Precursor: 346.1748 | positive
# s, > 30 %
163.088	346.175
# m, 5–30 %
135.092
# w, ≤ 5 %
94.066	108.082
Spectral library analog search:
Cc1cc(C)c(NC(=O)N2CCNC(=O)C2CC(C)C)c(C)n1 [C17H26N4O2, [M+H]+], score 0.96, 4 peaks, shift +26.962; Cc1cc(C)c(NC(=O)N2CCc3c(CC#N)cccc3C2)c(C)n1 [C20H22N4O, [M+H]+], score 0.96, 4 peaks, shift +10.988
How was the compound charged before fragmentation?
[M+H]+
Formulas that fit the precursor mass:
C16H22F3N3O2 (+3.2 ppm), C10H24FN5O7 (+4.5 ppm), C16H28NO5P (-8.7 ppm); 46 CHNOPSFCl formulas within 10 ppm
Give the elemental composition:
C16H22F3N3O2
What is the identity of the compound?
2,2-dimethyl-6-(trifluoromethyl)-N-(2,4,6-trimethylpyridin-3-yl)morpholine-4-carboxamide
Give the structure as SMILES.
Cc1cc(C)c(NC(=O)N2CC(C(F)(F)F)OC(C)(C)C2)c(C)n1
Instrument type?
Bruker timsTOF Pro 2
Collision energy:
20/40/60 eV combined
Collision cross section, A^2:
182.3
